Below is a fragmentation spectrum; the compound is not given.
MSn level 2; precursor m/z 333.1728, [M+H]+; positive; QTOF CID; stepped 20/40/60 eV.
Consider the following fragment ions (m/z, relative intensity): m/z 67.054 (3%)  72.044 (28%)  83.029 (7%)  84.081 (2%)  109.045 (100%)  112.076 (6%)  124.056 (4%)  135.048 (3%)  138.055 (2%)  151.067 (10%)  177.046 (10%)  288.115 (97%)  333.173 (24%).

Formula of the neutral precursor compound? C17H21FN4O2. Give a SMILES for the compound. Fc1ccc(Cc2noc(C3CCN(C(=O)N(C)C)CC3)n2)cc1.
